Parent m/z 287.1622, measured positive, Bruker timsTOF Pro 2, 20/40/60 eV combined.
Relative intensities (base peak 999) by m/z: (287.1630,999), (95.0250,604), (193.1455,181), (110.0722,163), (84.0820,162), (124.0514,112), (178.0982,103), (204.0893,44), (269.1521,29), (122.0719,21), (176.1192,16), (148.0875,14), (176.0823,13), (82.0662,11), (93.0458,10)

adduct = [M+H]+
formula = C14H18N6O
fragments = 193.1455 C10H17N4+, 178.0982 C9H12N3O+, 124.0514 C5H6N3O+, 110.0722 C5H8N3+, 95.0250 C4H3N2O+, 84.0820 C5H10N+
diagnostic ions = 84.0820 = tetrahydropyridinium (piperidine type)
groups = amide; piperidine; pyrazole
smiles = Cc1ccc(NC2CCN(C(=O)c3cc[nH]n3)CC2)nn1
